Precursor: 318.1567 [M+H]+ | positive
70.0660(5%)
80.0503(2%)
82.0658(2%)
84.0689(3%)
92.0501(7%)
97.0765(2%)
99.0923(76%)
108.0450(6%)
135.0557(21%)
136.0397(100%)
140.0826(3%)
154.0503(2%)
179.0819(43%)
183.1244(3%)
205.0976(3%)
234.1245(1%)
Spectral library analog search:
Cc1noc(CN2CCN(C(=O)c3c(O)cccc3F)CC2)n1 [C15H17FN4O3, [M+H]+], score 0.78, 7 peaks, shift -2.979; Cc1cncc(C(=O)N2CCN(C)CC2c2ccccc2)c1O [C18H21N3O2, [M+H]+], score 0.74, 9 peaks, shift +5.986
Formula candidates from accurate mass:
C10H22F3N5OS (-0.9 ppm), C15H19N5O3 (+2.0 ppm), C12H23ClF3N3O (+3.9 ppm); 31 CHNOPSFCl formulas within 10 ppm
Give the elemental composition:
C15H19N5O3
Give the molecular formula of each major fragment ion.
179.0819 C9H11N2O2+; 136.0397 C7H6NO2+; 135.0557 C7H7N2O+; 99.0923 C5H11N2+; 92.0501 C6H6N+
In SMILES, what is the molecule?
N1(Cc2noc(C)n2)CCN(C(=O)c2cncc(C)c2O)CC1
Which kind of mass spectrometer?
Bruker timsTOF Pro 2
Energy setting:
40 eV
Collision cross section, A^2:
174.5
